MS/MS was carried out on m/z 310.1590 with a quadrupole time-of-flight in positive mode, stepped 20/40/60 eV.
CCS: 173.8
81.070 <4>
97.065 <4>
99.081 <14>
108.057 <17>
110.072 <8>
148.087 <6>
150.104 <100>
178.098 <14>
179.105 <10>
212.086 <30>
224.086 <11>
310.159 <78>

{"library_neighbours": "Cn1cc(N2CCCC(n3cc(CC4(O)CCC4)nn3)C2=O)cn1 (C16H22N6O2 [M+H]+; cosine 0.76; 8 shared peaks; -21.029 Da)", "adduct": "[M+H]+", "candidate_formulas": "C13H17F2N7 (+1.2 ppm), C15H23N3O2S (+2.0 ppm), C14H28ClNO2S (-3.9 ppm); 27 CHNOPSFCl formulas within 10 ppm", "formula": "C15H23N3O2S", "fragments": "224.086 C10H14N3OS+, 212.086 C9H14N3OS+, 178.098 C9H12N3O+, 150.104 C8H12N3+, 148.087 C8H10N3+, 110.072 C5H8N3+, 108.057 C5H6N3+, 99.081 C6H11O+", "name": "1-(1-methyl-1H-pyrazol-4-yl)-3-{[(oxan-4-yl)methyl]sulfanyl}piperidin-2-one", "smiles": "Cn1cc(N2CCCC(SCC3CCOCC3)C2=O)cn1"}
